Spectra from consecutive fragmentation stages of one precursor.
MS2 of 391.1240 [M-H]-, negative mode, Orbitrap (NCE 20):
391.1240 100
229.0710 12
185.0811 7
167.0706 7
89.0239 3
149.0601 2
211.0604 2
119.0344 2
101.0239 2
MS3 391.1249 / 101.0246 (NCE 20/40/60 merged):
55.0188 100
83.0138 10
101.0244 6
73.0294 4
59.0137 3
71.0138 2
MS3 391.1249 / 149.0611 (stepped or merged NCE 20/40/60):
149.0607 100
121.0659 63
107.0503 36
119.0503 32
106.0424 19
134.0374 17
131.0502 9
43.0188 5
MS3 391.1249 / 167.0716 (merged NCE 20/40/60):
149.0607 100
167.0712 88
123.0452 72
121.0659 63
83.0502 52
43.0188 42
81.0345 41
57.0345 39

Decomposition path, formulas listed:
C16H23O11-, minus C12H18O8 gives C4H5O3-
C16H23O11-, minus C7H14O9 gives C9H9O2-
C16H23O11-, minus C7H12O8 gives C9H11O3-
1. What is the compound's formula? C16H24O11
2. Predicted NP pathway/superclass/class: Terpenoids / Monoterpenoids / Iridoids monoterpenoids
3. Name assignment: Shanzhiside
4. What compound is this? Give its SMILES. CC1(O)CC(O)C2C(C(=O)O)=COC(OC3OC(CO)C(O)C(O)C3O)C21
5. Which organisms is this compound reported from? Gardenia jasminoides, Barleria lupulina, Phlomoides hamosa, among others
